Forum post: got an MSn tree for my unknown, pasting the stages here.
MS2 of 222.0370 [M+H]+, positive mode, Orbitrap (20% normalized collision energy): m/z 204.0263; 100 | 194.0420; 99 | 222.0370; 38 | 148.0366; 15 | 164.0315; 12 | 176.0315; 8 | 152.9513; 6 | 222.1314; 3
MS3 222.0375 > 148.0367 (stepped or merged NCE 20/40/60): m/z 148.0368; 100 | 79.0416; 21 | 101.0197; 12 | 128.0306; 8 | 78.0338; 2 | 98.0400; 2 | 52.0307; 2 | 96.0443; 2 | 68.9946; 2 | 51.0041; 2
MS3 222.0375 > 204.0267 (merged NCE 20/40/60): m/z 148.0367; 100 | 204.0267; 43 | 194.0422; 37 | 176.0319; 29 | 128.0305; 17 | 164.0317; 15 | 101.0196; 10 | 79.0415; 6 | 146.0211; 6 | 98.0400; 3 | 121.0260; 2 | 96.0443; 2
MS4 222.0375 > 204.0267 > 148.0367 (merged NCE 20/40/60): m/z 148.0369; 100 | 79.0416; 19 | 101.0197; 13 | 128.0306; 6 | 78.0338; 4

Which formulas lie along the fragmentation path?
C8H7F3NO3+ -(C2H2O3)-> C6H5F3N+
C8H7F3NO3+ -(H2O)-> C8H5F3NO2+ -(C2O2)-> C6H5F3N+
- Molecular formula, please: C8H6F3NO3
- Compound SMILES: O=C(O)Cn1cc(C(F)(F)F)ccc1=O
